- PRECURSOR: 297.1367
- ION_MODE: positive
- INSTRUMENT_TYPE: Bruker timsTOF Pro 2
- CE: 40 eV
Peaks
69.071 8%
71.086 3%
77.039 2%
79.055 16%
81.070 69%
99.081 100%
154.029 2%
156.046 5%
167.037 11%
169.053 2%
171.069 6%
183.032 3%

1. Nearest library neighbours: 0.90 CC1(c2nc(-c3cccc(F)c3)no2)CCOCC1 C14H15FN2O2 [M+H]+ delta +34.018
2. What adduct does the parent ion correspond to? [M+H]+
3. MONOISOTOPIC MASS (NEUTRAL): 296.1292
4. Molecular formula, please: C15H21ClN2O2
5. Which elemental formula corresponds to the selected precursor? C15H22ClN2O2+
6. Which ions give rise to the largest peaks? 99.081 C6H11O+; 81.070 C6H9+; 79.055 C6H7+
7. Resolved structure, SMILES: CC1CCOC(C(=O)Nc2cccc(Cl)c2N(C)C)C1
